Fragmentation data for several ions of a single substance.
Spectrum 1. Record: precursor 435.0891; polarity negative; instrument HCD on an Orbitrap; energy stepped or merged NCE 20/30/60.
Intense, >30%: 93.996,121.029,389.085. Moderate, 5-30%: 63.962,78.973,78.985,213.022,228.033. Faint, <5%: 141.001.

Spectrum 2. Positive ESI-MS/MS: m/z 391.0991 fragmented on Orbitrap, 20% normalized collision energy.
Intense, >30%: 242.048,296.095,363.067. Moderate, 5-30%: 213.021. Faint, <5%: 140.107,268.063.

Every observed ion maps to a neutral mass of 390.0909 from 435.0891 as [M+HCOO]-; 390.0918 from 391.0991 as [M+H]+.
Determine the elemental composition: C15H22N2O6S2. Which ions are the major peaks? from the [M+H]+ precursor, 363.067 C13H19N2O6S2+, 296.095 C14H18NO4S+, 268.063 C12H14NO4S+, 242.048 C10H12NO4S+, 213.021 C9H9O4S+. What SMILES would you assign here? CCOC(=O)c1cccc(S(=O)(=O)N2CCCC(NS(C)(=O)=O)C2)c1.
